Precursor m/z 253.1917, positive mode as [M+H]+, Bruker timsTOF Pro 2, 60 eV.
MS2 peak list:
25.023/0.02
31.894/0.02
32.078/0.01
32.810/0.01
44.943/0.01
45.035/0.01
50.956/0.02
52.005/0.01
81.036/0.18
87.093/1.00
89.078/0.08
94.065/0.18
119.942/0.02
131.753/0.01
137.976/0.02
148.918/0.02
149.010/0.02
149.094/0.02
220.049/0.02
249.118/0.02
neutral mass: 252.1838
precursor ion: C14H25N2O2+
fragments: 94.065 C6H8N+; 87.093 C4H11N2+
formula: C14H24N2O2
rdbe: 4
groups: amide, piperazine
smiles: C1CN(C(=O)C2CCC2)CCN1C(=O)CC(C)C
